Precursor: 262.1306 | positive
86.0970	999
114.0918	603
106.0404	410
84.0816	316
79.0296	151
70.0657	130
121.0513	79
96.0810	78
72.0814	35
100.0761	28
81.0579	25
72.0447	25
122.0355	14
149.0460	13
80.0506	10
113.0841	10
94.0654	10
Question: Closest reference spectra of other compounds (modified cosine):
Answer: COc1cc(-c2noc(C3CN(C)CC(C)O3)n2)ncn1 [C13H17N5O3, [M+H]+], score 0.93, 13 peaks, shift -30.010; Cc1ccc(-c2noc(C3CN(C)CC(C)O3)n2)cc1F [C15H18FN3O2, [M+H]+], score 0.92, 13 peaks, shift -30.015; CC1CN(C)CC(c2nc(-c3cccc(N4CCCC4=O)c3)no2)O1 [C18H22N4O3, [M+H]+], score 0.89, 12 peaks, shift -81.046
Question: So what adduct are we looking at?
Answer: [M+H]+
Question: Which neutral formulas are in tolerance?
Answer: C12H15N5O2 (+2.9 ppm), C10H20N3O3P (-3.5 ppm), C9H19ClF3N3 (+5.2 ppm), C6H17F2N5O4 (-5.9 ppm); 11 CHNOPSFCl formulas within 10 ppm
Question: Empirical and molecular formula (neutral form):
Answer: C12H15N5O2
Question: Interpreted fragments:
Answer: 114.0918 C6H12NO+, 106.0404 C5H4N3+, 86.0970 C5H12N+
Question: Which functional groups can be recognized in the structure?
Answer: tertiary amine, morpholine, pyrimidine
Question: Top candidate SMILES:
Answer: CC1CN(C)CC(c2nc(-c3ccncn3)no2)O1
Question: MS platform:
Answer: Bruker timsTOF Pro 2
Question: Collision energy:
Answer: 40 eV
Question: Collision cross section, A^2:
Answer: 169.1
